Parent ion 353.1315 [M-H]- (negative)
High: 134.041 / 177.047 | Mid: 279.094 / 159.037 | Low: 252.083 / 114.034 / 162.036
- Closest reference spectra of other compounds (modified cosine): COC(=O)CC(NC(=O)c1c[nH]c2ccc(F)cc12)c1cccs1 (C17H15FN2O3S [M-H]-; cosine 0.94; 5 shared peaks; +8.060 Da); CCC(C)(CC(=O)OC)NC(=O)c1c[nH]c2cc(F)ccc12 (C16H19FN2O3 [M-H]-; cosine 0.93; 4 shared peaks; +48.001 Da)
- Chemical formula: C20H19FN2O3
- Assigned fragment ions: 279.094 C17H12FN2O-; 177.047 C9H6FN2O-; 159.037 C9H4FN2-; 134.041 C8H5FN-
- Molecular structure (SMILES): COC(=O)CC(NC(=O)c1cc2cc(F)ccc2[nH]1)c1ccc(C)cc1
- Name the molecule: methyl 3-[(5-fluoro-1H-indol-2-yl)formamido]-3-(4-methylphenyl)propanoate
- MS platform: Bruker timsTOF Pro 2
- Collision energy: 40 eV
- Collision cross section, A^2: 191.9
